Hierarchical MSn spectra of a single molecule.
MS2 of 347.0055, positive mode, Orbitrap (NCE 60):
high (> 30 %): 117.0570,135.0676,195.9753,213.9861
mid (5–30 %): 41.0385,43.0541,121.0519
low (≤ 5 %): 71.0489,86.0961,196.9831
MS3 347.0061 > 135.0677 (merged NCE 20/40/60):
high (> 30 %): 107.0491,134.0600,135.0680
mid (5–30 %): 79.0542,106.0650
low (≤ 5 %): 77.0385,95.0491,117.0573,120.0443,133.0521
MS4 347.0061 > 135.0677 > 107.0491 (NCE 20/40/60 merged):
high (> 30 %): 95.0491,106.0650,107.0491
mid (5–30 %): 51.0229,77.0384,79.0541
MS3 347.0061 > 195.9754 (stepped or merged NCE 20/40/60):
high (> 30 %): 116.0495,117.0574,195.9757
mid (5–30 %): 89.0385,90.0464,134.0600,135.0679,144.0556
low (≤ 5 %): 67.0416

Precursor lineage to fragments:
C12H16BrN2O3S+ -(C4H9NO3S)-> C8H7BrN+
1. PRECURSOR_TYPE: [M+H]+
2. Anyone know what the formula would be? C12H15BrN2O3S
3. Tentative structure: CC(C)C(=O)N1CCc2cc(Br)c(S(N)(=O)=O)cc21
